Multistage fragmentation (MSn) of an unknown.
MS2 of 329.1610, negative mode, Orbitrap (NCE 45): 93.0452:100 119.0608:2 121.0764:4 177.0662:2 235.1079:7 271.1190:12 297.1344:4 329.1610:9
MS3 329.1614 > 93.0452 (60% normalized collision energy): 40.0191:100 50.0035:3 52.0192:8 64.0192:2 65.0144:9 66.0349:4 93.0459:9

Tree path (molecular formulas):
C17H21N4O3- -(C12H16N2O3)-> C5H5N2-
{"adduct": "[M-H]-", "formula": "C17H22N4O3", "smiles": "COCCOc1cc(CNC(=O)C2CCc3nc[nH]c3C2)ccn1"}
